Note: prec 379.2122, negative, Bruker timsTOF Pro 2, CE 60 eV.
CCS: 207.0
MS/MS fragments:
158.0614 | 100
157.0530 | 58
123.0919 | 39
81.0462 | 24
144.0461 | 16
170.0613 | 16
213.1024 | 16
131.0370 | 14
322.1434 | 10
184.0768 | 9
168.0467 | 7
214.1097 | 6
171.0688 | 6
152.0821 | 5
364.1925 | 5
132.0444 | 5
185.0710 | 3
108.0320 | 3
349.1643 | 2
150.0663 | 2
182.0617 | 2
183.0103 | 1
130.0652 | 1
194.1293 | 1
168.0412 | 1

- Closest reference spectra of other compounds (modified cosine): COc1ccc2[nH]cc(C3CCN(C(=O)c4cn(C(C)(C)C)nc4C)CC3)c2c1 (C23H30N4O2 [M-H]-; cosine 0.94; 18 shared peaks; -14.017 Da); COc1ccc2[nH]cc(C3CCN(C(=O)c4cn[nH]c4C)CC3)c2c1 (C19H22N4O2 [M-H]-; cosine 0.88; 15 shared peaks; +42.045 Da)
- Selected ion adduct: [M-H]-
- Candidate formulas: C14H29F5N4O2 (-4.2 ppm), C22H28N4O2 (-4.6 ppm), C22H30F2O3 (+8.4 ppm), C21H33ClN2O2 (-9.4 ppm); 45 CHNOPSFCl formulas within 10 ppm
- what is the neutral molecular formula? C22H28N4O2
- Precursor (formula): C22H27N4O2-
- Peak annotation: 170.0613 C11H8NO-; 158.0614 C10H8NO-; 144.0461 C9H6NO-; 123.0919 C7H11N2-; 81.0462 C4H5N2-
- Structure, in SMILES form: COc1ccc2[nH]cc(C3CCN(C(=O)c4cnn(C(C)C)c4C)CC3)c2c1
- Proper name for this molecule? 5-methoxy-3-{1-[5-methyl-1-(propan-2-yl)-1H-pyrazole-4-carbonyl]piperidin-4-yl}-1H-indole
